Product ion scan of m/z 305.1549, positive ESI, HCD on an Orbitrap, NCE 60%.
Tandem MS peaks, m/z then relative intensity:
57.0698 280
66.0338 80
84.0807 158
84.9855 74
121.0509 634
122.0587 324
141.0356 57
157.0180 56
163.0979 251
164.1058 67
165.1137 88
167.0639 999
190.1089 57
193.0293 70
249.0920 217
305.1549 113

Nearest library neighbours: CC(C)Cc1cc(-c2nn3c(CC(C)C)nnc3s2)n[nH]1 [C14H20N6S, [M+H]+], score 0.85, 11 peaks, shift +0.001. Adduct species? [M+H]+. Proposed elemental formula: C14H20N6S. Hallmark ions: 57.0698 = butyl cation. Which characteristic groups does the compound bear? pyrazole. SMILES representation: CC(C)Cc1cc(-c2nn3c(C(C)(C)C)nnc3s2)n[nH]1.
